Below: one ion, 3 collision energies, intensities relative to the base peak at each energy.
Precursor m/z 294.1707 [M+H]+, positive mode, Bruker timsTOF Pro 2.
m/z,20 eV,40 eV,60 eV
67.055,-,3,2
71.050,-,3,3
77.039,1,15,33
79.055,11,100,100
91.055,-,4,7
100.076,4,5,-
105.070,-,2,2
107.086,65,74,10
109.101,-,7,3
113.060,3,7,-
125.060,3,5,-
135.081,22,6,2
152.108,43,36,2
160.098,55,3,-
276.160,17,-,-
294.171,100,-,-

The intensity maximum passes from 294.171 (C16H24NO4+) at low energy to 79.055 (C6H7+) at high energy.
- Write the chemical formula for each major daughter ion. 276.160 C16H22NO3+; 160.098 C7H14NO3+; 152.108 C9H14NO+; 135.081 C9H11O+; 107.086 C8H11+; 79.055 C6H7+; 77.039 C6H5+
- From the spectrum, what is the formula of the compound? C16H23NO4
- Canonical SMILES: C1C2C=CC(CC2)C1C(=O)NC1(CC(=O)O)CCOCC1
